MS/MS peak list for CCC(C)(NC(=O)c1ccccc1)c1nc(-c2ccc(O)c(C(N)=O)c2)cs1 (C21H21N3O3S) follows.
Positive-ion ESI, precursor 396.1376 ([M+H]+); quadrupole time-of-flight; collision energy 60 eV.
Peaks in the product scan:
```text
77.0390 / 5
105.0340 / 5
121.0113 / 44
132.0451 / 6
148.0218 / 16
149.0061 / 18
187.0455 / 9
190.0328 / 9
201.0612 / 4
202.0330 / 3
202.0692 / 95
214.0694 / 8
215.0407 / 8
229.0566 / 3
230.0641 / 100
258.0592 / 31
```
